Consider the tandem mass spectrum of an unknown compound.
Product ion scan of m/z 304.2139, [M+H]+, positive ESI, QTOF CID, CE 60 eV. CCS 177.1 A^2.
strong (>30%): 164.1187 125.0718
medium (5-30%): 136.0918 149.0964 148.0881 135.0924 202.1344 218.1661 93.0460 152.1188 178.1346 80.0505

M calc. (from [M+H]+): 304.2139 - 1.0073 = 303.2066 Da
There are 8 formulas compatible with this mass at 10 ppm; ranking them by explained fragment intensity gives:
C16H25N5O +2.4 ppm, 90%
C13H29N5OS -8.8 ppm, 28%
C13H26FN5O2 -1.4 ppm, 22%
C14H30N3O2P -3.1 ppm, 18%
C15H29NO5 +6.8 ppm, 3%
Fragment-based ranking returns C16H25N5O; error = +2.4 ppm, RDBE = 7.
Given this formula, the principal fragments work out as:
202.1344 C12H16N3+, loss of C4H10N2O
164.1187 C9H14N3+, loss of C7H12N2O
148.0881 C8H10N3+, loss of C8H16N2O
135.0924 C8H11N2+, loss of C8H15N3O
125.0718 C6H9N2O+, loss of C10H17N3
Substructures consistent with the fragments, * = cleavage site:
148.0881 *N(*)c1cc(C)nc(C(C)C)n1
135.0924 *c1cc(C)nc(C(C)C)n1
Formula C16H25N5O - structure Cc1cc(N2CCC(N3CCNC3=O)CC2)nc(C(C)C)n1.
